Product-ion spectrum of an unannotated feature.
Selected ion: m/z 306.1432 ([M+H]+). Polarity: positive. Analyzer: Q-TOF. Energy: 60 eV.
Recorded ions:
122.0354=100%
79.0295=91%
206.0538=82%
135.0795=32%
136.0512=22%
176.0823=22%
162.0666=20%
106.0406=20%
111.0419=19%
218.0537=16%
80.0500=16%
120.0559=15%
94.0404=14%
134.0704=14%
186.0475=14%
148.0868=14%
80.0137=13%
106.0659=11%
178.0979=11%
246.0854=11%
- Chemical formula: C13H18F3N3O2
- What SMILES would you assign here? COCC1(C)CCN(c2ccc(OCC(F)(F)F)nn2)C1
- Record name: 3-[3-(methoxymethyl)-3-methylpyrrolidin-1-yl]-6-(2,2,2-trifluoroethoxy)pyridazine
